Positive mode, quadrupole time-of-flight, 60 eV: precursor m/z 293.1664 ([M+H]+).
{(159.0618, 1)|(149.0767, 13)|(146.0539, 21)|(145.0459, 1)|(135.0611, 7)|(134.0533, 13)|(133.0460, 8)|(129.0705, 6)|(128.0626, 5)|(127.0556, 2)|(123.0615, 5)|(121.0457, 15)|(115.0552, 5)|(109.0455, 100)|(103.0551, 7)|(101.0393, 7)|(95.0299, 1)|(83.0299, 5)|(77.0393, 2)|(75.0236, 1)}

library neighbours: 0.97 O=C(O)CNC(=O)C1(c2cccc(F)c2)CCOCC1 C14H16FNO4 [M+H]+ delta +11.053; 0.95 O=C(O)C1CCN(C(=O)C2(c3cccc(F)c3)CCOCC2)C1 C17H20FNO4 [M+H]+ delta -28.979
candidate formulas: C16H21FN2O2 (+1.4 ppm), C11H22ClFN6 (+4.4 ppm), C16H24N2OS (-6.2 ppm); 14 CHNOPSFCl formulas within 10 ppm
formula: C16H21FN2O2
name: (3S)-1-[4-(3-fluorophenyl)oxane-4-carbonyl]pyrrolidin-3-amine
smiles: C1CC(N)CN1C(=O)C1(c2cccc(F)c2)CCOCC1
